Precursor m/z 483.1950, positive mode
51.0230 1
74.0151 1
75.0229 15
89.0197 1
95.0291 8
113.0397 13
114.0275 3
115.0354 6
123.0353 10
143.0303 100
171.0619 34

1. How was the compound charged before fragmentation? [M+H]+
2. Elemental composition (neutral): C24H24F2N6O3
3. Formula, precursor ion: C24H25F2N6O3+
4. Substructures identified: methoxy; benzene ring; pyridine; pyrazole; pyrimidine; aryl fluoride
5. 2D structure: n1c(-c2ncc(OC)c(Nc3ccncc3)n2)c(C)c(OC)n1Cc1c(F)cc(OCC)cc1F
6. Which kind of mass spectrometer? Orbitrap ID-X, MSn scans merged into one pseudo-MS2
7. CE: stepped or merged NCE 20/30/40/60
